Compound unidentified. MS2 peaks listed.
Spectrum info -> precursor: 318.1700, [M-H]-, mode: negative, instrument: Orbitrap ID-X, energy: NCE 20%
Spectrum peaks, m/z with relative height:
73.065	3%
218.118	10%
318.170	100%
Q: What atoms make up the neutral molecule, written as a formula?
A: C18H25NO4
Q: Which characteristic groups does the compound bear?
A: carboxylic acid, carbamate, benzene ring, piperidine
Q: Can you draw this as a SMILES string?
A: CC(C)(C)OC(=O)N1CCC(Cc2ccccc2)(C(=O)O)CC1
